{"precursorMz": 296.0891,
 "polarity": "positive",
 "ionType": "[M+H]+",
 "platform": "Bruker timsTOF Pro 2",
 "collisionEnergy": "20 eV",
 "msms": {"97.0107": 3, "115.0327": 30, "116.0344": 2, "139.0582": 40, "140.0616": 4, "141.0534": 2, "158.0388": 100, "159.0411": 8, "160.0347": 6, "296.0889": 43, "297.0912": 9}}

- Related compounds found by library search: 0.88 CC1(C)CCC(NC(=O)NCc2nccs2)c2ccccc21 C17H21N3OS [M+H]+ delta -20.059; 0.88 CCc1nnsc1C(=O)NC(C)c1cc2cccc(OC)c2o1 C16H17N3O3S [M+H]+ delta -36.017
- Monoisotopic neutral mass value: 295.0813
- Proposed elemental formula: C13H17N3OS2
- Write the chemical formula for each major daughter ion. 158.0388 C5H8N3OS+, 139.0582 C8H11S+, 115.0327 C4H7N2S+, 97.0107 C5H5S+
- Structure, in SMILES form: CCc1nnsc1C(=O)NC(c1cccs1)C(C)C
